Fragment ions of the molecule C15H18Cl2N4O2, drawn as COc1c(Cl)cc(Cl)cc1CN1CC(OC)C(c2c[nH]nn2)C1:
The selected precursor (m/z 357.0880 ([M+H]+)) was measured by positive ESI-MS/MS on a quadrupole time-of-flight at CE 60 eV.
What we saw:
[158.977, 100],[123.000, 51],[125.015, 27],[124.007, 21],[89.038, 20],[99.000, 12],[80.050, 11],[132.962, 8],[91.054, 7],[188.987, 4],[128.020, 4]
CCS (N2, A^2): 179.2
